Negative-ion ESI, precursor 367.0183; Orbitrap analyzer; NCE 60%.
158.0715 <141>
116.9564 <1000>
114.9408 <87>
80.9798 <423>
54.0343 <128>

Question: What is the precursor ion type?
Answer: [M+Cl]-
Question: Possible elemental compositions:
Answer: C17H14Cl2N2O (+1.7 ppm), C15H13ClN4OS (-2.9 ppm), C10H15F3N2O3S2 (+3.9 ppm); 50 CHNOPSFCl formulas within 5 ppm
Question: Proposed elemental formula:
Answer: C15H13ClN4OS
Question: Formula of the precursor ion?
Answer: C15H13Cl2N4OS-
Question: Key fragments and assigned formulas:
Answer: 158.0715 C9H8N3-, 116.9564 C4H2ClS-, 114.9408 C4ClS-, 80.9798 C4HS-
Question: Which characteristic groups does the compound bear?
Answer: amide; pyridine; thiophene; pyrazole; aryl chloride
Question: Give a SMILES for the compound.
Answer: Cn1nc(-c2ccncc2)cc1CNC(=O)c1ccc(Cl)s1
